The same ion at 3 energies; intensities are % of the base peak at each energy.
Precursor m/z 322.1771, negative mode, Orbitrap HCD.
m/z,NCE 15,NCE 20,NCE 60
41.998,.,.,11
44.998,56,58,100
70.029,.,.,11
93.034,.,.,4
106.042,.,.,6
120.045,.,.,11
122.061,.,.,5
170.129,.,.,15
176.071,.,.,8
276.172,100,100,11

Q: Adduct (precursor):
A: [M+HCOO]-
Q: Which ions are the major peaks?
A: 276.172 C15H22N3O2-, 170.129 C8H16N3O-, 120.045 C7H6NO-, 70.029 C3H4NO-, 41.998 CNO-
Q: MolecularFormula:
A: C15H23N3O2
Q: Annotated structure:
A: CC(C(=O)NCc1cccc(O)c1)N1CCN(C)CC1
